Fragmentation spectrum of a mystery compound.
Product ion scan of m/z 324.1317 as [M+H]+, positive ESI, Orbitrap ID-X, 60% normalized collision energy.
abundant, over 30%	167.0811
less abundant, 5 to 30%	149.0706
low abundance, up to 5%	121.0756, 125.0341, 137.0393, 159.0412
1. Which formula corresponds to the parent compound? C16H16F3N3O
2. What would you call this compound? N-{[2-(TRIFLUOROMETHYL)PHENYL]METHYL}-5H,6H,7H,8H-IMIDAZO[1,2-A]PYRIDINE-2-CARBOXAMIDE
3. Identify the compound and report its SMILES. O=C(NCc1ccccc1C(F)(F)F)c1cn2c(n1)CCCC2
